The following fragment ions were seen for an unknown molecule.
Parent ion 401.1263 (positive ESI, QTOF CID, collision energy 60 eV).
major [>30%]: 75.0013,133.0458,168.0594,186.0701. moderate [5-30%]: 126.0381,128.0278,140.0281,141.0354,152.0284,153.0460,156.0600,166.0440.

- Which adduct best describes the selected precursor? [M+H]+
- Which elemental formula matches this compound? C17H19F3N4O2S
- Detected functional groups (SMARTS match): urea, benzene ring, trifluoromethyl
- Annotation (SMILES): CC(NC(=O)Nc1nnc(C2CCOCC2)s1)c1cccc(C(F)(F)F)c1
